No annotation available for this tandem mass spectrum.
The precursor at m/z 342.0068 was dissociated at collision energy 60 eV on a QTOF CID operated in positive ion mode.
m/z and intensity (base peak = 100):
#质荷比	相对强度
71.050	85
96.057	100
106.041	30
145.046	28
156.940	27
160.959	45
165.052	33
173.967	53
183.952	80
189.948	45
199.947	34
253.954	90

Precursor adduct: [M+H]+. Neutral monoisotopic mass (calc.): 340.9987. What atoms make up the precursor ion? C10H12BrF3N3O2+. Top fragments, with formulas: 253.954 C6H4BrF3N3+; 173.967 C4H5BrN3+; 156.940 C4H2BrN2+; 71.050 C4H7O+. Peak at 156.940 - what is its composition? C4H2BrN2+. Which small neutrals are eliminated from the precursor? C4H8O2 (C4H8O2) to 253.954. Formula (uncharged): C10H11BrF3N3O2. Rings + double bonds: 5. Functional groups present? amide; pyrazole; trifluoromethyl; aryl bromide. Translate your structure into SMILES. O=C(Nc1nn(CC(F)(F)F)cc1Br)C1CCCO1. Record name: (2R)-N-[4-bromo-1-(2,2,2-trifluoroethyl)-1H-pyrazol-3-yl]oxolane-2-carboxamide.
